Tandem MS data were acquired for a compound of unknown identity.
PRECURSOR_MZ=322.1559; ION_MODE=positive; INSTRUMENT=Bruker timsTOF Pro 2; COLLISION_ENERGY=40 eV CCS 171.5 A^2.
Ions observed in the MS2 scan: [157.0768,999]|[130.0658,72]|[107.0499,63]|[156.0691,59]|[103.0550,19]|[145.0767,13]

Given [M+H]+, one obtains M = 322.1559 - 1.0073 = 321.1486 Da.
Taking C19H19N3O2 from the 34 candidates at 10 ppm (+2.8 ppm error, RDBE 12).
Annotated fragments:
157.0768 C10H9N2+, loss of C9H11NO2
156.0691 C10H8N2+, loss of C9H12NO2
130.0658 C9H8N+, loss of C10H12N2O2
107.0499 C7H7O+, loss of C12H13N3O; hydroxybenzyl
Possible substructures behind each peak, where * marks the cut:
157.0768 *Cc1nccn1-c1ccccc1
156.0691 *Cc1nccn1-c1ccccc1
107.0499 *Cc1ccc(O)cc1
Structure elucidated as O=C(CCc1ccc(O)cc1)NCc1nccn1-c1ccccc1; its formula is C19H19N3O2.
